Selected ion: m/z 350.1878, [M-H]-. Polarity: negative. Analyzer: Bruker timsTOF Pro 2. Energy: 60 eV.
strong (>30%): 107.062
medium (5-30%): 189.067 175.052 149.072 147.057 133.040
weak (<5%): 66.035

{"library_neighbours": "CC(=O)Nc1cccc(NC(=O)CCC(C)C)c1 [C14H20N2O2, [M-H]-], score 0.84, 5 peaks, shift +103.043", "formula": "C21H25N3O2", "fragments": "149.072 C8H9N2O-; 147.057 C8H7N2O-; 107.062 C6H7N2-", "smiles": "N1(CC(=O)Nc2cccc(NC(C)=O)c2)Cc2ccccc2CC1CC"}
